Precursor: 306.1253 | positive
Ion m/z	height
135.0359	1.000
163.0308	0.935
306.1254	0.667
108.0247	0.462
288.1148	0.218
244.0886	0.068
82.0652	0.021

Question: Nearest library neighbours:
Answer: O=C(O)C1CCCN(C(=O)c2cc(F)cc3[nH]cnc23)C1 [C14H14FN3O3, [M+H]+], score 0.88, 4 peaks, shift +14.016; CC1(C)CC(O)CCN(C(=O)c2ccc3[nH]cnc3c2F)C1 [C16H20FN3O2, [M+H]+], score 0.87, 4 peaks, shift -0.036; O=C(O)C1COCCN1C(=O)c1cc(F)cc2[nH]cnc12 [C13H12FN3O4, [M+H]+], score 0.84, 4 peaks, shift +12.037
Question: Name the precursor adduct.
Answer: [M+H]+
Question: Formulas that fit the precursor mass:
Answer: C15H16FN3O3 (+1.5 ppm), C13H18F3N3S (+2.2 ppm), C12H20ClF4NO (+3.5 ppm), C13H16ClN7 (+8.0 ppm); 41 CHNOPSFCl formulas within 10 ppm
Question: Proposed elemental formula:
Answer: C15H16FN3O3
Question: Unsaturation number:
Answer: 9
Question: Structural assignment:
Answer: O=C(O)CC1CCN(C(=O)c2ncc3c(F)cccn23)CC1
Question: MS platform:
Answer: Bruker timsTOF Pro 2
Question: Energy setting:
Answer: stepped 20/40/60 eV
Question: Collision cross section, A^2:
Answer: 163.8
